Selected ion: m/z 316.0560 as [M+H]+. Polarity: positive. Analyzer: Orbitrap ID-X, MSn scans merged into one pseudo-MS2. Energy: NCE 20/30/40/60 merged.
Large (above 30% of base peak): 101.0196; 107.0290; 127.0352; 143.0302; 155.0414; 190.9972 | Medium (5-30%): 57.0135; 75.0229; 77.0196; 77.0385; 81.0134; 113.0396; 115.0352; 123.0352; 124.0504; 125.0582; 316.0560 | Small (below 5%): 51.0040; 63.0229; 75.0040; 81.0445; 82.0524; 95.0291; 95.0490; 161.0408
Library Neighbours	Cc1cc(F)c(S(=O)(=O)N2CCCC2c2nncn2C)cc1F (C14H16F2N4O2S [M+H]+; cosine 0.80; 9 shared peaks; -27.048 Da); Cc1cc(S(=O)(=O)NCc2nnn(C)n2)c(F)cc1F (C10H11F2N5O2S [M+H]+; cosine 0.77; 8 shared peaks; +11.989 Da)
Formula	C12H11F2N3O3S
Smiles	Cc1cc(F)c(S(=O)(=O)Nc2nnc(C3CC3)o2)cc1F
